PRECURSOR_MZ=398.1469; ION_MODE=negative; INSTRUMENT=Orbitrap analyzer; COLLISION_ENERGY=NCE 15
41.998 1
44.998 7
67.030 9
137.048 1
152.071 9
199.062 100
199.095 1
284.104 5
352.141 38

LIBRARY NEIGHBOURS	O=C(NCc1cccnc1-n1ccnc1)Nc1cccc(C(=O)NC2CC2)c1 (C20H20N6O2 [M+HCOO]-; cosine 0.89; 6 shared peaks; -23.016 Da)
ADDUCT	[M+HCOO]-
NEUTRAL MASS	353.1488
CANDIDATE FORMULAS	C18H19N5O3 (-0.3 ppm), C17H27Cl2F2N (-0.5 ppm), C11H24F4N3O3P (-1.3 ppm), C15H20FN5O4 (-3.5 ppm), C15H25F2NO4S (+4.1 ppm); 26 CHNOPSFCl formulas within 5 ppm
FORMULA	C18H19N5O3
FRAGMENTS	352.141 C18H18N5O3-, 284.104 C15H14N3O3-, 199.062 C10H7N4O-, 152.071 C8H10NO2-, 67.030 C3H3N2-
NEUTRAL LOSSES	CH2O2 (formic acid from the adduct) to 352.141
GROUPS	methoxy, urea, benzene ring, pyridine, imidazole
SMILES	COc1ccc(OC)c(NC(=O)NCc2cccnc2-n2ccnc2)c1
